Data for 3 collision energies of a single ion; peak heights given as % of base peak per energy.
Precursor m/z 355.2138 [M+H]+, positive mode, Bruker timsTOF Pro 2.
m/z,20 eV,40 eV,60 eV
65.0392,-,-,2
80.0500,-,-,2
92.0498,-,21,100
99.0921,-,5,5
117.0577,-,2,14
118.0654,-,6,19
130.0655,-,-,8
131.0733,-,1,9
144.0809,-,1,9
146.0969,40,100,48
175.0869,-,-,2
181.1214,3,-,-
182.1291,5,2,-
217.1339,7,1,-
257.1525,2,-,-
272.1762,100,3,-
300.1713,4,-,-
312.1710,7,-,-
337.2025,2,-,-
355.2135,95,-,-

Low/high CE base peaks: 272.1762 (C16H22N3O+) / 92.0498 (C6H6N+).
{"fragments": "272.1762 C16H22N3O+; 146.0969 C10H12N+; 118.0654 C8H8N+; 117.0577 C8H7N+; 92.0498 C6H6N+", "formula": "C20H26N4O2", "smiles": "Cc1cc(CN2CCN(C(=O)C3(c4cccnc4)CCCC3)CC2)no1"}
